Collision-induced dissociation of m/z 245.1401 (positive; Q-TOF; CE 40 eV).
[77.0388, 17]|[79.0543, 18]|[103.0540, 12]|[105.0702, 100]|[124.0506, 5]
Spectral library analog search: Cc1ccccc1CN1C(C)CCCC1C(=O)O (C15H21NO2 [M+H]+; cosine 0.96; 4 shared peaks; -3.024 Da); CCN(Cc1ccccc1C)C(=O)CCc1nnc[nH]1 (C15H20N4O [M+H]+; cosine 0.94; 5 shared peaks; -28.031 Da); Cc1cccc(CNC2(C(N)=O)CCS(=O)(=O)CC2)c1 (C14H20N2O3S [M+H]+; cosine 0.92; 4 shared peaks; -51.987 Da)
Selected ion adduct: [M+H]+
Candidate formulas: C5H18ClFN8 (+0.5 ppm), C13H16N4O (+1.7 ppm), C12H21ClN2O (-5.8 ppm); 9 CHNOPSFCl formulas within 10 ppm
Which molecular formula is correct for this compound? C13H16N4O
Enter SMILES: Cc1ccccc1CNC(=O)c1n[nH]c(C)c1N
